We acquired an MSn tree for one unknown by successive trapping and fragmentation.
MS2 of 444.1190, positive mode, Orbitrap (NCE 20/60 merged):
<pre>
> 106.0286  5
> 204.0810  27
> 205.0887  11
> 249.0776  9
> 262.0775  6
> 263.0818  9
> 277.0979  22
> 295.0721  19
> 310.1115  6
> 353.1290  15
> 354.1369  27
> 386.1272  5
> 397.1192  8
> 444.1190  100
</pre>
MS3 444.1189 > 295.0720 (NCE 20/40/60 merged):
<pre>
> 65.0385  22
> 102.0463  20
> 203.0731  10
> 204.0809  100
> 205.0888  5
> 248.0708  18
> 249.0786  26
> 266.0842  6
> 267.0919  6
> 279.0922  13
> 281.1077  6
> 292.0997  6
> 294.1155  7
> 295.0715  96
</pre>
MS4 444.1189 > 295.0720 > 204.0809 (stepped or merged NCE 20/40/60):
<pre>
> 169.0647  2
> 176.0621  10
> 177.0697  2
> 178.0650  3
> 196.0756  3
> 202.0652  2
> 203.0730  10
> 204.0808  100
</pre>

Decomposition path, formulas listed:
C24H18N3O6+ -(C8H7NO2)-> C16H11N2O4+
Determine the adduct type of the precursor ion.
[M+H]+
Which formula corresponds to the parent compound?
C24H17N3O6
Compound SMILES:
c12ccc(OC)cc1c(=O)n(-c1ccc(C(=O)O)cc1)c(C=Cc1cccc([N+](=O)[O-])c1)n2
Chemical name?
QNZ46
